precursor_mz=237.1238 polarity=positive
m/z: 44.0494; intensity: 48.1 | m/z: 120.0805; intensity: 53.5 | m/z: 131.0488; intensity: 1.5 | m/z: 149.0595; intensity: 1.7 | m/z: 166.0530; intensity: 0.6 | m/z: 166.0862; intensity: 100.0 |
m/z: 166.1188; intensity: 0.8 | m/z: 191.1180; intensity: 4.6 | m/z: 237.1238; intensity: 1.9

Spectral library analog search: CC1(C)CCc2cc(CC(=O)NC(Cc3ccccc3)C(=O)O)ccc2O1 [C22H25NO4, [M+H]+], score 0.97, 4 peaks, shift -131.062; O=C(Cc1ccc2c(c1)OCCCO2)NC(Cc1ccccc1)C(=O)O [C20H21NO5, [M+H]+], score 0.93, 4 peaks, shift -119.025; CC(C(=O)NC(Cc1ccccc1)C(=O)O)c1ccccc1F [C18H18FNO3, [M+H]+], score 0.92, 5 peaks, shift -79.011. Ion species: [M+H]+. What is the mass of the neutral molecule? 236.1161. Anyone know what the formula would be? C12H16N2O3. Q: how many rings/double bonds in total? 6. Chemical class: Carboxylic acids and derivatives / Amino acids, peptides, and analogues. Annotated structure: C(=O)(NC(Cc1ccccc1)C(=O)O)C(C)N. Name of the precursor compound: Ala-phe. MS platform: Orbitrap ID-X. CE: NCE 20%.
